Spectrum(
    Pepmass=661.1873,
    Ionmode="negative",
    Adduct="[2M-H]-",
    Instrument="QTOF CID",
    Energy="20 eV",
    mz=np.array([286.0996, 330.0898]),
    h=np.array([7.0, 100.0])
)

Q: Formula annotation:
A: C16H14FN3O4
Q: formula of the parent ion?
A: C32H27F2N6O8-
Q: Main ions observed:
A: 330.0898 C16H13FN3O4-, 286.0996 C15H13FN3O2-
Q: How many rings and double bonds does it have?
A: 11
Q: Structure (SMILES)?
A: CN(CC(=O)Nc1cccc(F)c1)C(=O)c1ccc(C(=O)O)nc1
Q: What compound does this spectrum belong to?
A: 5-({[(3-fluorophenyl)carbamoyl]methyl}(methyl)carbamoyl)pyridine-2-carboxylic acid
